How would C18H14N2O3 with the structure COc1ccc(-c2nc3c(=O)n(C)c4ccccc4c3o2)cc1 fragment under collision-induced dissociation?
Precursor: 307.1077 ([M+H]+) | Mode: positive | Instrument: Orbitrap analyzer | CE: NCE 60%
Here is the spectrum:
m/z 91.0542 <21> / 123.0238 <22> / 264.0898 <100> / 292.0853 <38>.
